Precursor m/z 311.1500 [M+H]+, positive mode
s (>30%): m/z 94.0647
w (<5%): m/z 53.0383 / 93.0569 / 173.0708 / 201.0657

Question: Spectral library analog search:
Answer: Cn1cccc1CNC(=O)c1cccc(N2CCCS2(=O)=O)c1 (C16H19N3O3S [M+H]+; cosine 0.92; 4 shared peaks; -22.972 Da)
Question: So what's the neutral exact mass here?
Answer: 310.1430
Question: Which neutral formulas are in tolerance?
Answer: C17H26OS2 (+0.7 ppm), C17H18N4O2 (-0.8 ppm), C12H18F4N4O (+3.4 ppm); 18 CHNOPSFCl formulas within 5 ppm
Question: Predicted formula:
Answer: C17H18N4O2
Question: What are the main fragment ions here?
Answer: 94.0647 C6H8N+
Question: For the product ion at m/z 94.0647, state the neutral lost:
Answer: C11H11N3O2
Question: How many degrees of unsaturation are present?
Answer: 11
Question: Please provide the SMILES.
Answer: Cn1cccc1CNC(=O)CCc1nc(=O)c2ccccc2[nH]1
Question: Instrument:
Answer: Orbitrap ID-X
Question: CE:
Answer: 60% (normalized)
